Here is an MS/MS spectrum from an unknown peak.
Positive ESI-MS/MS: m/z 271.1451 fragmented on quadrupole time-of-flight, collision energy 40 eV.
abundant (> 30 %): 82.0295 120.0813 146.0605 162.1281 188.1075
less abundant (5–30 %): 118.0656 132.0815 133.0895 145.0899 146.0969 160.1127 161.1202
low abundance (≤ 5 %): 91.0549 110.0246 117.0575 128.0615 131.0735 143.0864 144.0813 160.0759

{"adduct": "[M+H]+", "fragments": "188.1075 C12H14NO+; 162.1281 C11H16N+; 161.1202 C11H15N+; 160.1127 C11H14N+; 146.0605 C9H8NO+; 132.0815 C9H10N+; 120.0813 C8H10N+; 82.0295 C4H4NO+", "formula": "C16H18N2O2", "rdbe": "9", "groups": "amide, benzene ring", "smiles": "Cc1cccc2c1N(C(=O)Cc1ccon1)CCCC2"}
